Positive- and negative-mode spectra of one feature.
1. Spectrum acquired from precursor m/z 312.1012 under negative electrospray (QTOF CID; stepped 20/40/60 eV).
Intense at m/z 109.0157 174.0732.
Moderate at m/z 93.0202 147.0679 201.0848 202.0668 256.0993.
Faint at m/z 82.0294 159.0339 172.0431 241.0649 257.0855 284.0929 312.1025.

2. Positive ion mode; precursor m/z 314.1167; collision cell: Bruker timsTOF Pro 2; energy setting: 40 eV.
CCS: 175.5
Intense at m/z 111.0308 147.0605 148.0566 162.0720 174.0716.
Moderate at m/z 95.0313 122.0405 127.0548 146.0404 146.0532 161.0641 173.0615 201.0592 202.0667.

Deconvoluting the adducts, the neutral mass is 313.1085 from 312.1012 as [M-H]-; 313.1094 from 314.1167 as [M+H]+.
FORMULA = C14H12FN7O
FRAGMENTS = from the [M-H]- precursor, 172.0431 C10H5FN2-, 109.0157 C3HN4O-, 93.0202 C3HN4-
SMILES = O=C(Nc1nnc[nH]1)c1nnn(-c2ccc(F)cc2)c1C1CC1
